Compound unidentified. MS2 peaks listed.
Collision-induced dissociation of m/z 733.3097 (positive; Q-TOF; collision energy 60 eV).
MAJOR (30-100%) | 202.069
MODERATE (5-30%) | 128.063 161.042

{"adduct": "[2M+H]+", "neutral_mass": "366.1514", "precursor_ion": "C40H45N8O2S2+", "fragments": "202.069 C12H12NS+", "formula": "C20H22N4OS", "rdbe": "12", "groups": "amide; benzene ring; thiazole; alkyne", "smiles": "C#CCCC1(CCC(=O)NC(C)c2ccc(-c3csc(C)n3)cc2)N=N1"}
